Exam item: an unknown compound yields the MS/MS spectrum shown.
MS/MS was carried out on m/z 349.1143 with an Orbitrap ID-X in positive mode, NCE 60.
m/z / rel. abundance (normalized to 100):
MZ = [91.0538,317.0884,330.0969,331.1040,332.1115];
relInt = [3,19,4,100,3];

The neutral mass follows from [M+H]+ as 349.1143 - 1.0073 = 348.1070 Da.
Neutral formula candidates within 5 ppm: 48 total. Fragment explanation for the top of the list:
C15H16N4O6 +0.1 ppm, 100%
C21H14F2N2O -1.1 ppm, 100%
C15H24O5S2 +1.5 ppm, 100%
Equally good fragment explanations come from C21H14F2N2O and C15H16N4O6. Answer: C21H14F2N2O, with -1.1 ppm error and RDBE 15.
Observed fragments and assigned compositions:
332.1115 C21H14F2N2+, loss of HO
331.1040 C21H13F2N2+, loss of water (H2O)
330.0969 C21H12F2N2+, loss of H3O
317.0884 C20H11F2N2+, loss of CH4O
Annotation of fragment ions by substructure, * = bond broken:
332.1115 *[n+]1ccc2c(-c3ccc(F)cc3F)ccnc2c1-c1ccccc1C
331.1040 *[n+]1ccc2c(-c3ccc(F)cc3F)ccnc2c1-c1ccccc1C
330.0969 *[n+]1ccc2c(-c3ccc(F)cc3F)ccnc2c1-c1ccccc1C
317.0884 *c1ccccc1-c1c2nccc(-c3ccc(F)cc3F)c2cc[n+]1*
Compound: p38 MAPK-IN-1. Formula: C21H14F2N2O. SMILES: Cc1ccccc1-c1c2nccc(-c3ccc(F)cc3F)c2cc[n+]1[O-].
